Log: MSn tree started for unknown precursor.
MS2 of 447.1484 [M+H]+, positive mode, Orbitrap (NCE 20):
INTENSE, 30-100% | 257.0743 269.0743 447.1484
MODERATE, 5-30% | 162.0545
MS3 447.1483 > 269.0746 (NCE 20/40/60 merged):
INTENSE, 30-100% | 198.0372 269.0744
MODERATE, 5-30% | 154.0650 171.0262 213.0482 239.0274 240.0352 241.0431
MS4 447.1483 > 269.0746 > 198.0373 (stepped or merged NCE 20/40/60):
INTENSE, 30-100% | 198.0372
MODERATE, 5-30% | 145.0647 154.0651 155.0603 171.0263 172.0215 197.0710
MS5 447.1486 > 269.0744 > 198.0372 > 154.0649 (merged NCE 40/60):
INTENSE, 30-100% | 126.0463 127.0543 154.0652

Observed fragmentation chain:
C24H23N4O3S+ -(C9H10N2O2)-> C15H13N2OS+ -(C3H5NO)-> C12H8NS+ -(CS)-> C11H8N+
{"formula": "C24H22N4O3S", "smiles": "CCN1C(=O)c2cccnc2Sc2cc(CNC(=O)c3ccc(NC(C)=O)cc3)ccc21", "name": "4-ACETAMIDO-N-[(6-ETHYL-5-OXO-5,6-DIHYDROPYRIDO[2,3-B][1,5]BENZOTHIAZEPIN-9-YL)METHYL]BENZAMIDE"}
